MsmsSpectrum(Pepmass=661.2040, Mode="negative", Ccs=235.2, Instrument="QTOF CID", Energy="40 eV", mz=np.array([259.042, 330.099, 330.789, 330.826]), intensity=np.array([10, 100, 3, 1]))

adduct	[2M-H]-
neutral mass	331.1056
formula	C13H13F4N5O
fragments	330.099 C13H12F4N5O-
